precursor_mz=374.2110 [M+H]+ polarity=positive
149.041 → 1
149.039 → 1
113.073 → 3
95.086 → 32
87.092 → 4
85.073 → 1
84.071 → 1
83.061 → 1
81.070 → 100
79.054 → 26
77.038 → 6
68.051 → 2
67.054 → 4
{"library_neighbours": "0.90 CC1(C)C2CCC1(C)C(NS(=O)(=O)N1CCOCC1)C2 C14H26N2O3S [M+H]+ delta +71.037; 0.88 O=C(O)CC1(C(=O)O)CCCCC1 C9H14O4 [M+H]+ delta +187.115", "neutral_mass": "373.2035", "candidate_formulas": "C17H31N3O4S (+0.5 ppm), C20H28ClN5 (+1.1 ppm), C15H33FNO6P (+2.1 ppm), C15H28FN7OS (-6.1 ppm); 51 CHNOPSFCl formulas within 10 ppm", "formula": "C17H31N3O4S", "smiles": "CCOC(=O)N1CCN(S(=O)(=O)NC2CC3CCC2(C)C3(C)C)CC1", "instrument": "Bruker timsTOF Pro 2", "collision_energy": "60 eV", "ccs": "192.8"}
